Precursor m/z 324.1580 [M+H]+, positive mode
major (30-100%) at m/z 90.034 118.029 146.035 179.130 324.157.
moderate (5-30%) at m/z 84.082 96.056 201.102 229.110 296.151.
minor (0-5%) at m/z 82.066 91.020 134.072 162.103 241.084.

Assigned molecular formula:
C16H17N7O
Ion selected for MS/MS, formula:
C16H18N7O+
What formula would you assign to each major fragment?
229.110 C12H13N4O+; 179.130 C9H15N4+; 162.103 C9H12N3+; 146.035 C7H4N3O+; 96.056 C4H6N3+; 90.034 C6H4N+; 84.082 C5H10N+
rdbe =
12
Deduced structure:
O=C(c1ccc2[nH]nnc2c1)N1CCC(Nc2cccnn2)CC1
MS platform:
Bruker timsTOF Pro 2
Collision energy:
stepped 20/40/60 eV
